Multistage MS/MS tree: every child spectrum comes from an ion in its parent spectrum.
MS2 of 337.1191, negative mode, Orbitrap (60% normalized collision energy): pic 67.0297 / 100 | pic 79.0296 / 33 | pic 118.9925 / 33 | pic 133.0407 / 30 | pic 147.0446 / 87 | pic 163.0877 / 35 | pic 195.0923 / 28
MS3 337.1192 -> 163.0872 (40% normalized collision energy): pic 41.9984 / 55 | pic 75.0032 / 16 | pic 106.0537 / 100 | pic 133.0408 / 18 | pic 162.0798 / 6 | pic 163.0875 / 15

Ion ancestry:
C19H17N2O4- -(C10H6O3)-> C9H11N2O-
- Precursor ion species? [M-H]-
- Formula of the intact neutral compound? C19H18N2O4
- Putative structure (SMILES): O1C(=O)c2ccccc2C1CC(=O)Nc1ccc(NC(=O)CC)cc1
